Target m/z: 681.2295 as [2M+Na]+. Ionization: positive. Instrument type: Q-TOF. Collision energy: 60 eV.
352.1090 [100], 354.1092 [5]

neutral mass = 329.1198
formula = C17H19N3O2S
rdbe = 10
